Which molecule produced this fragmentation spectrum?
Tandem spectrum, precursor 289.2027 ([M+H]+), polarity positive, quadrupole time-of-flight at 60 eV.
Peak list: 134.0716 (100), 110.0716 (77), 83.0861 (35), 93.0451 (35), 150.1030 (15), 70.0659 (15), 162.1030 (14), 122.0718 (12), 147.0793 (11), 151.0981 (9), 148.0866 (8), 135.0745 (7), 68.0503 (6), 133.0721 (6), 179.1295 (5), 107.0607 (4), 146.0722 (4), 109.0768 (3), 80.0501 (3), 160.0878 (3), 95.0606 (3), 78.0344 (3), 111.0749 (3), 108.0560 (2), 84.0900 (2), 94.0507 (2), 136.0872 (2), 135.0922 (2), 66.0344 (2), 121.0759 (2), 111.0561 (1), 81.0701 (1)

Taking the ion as [M+H]+, the neutral mass is 289.2027 - 1.0073 = 288.1954 Da.
A 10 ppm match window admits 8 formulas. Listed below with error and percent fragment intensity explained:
C16H24N4O +1.4 ppm, 96%
C13H25FN4O2 -2.5 ppm, 42%
C14H29N2O2P -4.3 ppm, 81%
C15H29ClN2O -4.9 ppm, 76%
C9H21FN10 +6.8 ppm, 63%
The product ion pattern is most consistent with C16H24N4O (mass error +1.4 ppm, RDBE 7).
Fragment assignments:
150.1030 C8H12N3+, loss of C8H13NO
134.0716 C7H8N3+, loss of C9H17NO
110.0716 C5H8N3+, loss of C11H17NO
93.0451 C5H5N2+, loss of C11H20N2O
83.0861 C6H11+, loss of C10H14N4O
Portions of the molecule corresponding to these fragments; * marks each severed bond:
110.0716 *Nc1nccc(C)n1
93.0451 *c1nccc(C)n1
83.0861 *C1CCCCC1
What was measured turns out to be Cc1ccnc(NC2CCN(C(=O)C3CCCCC3)C2)n1, i.e. C16H24N4O.
